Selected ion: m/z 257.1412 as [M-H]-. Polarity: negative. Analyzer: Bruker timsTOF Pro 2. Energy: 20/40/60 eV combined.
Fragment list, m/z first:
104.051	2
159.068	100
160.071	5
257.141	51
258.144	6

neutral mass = 258.1481
candidate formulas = C14H18N4O (+1.6 ppm), C14H26S2 (+3.4 ppm), C12H23N2O2P (-4.8 ppm), C13H23ClN2O (-5.5 ppm), C8H20F2N4O3 (-7.2 ppm); 10 CHNOPSFCl formulas within 10 ppm
formula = C14H18N4O
fragments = 159.068 C8H7N4-
smiles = CC(C)CCC(=O)Nc1cc(-c2ccncc2)n[nH]1
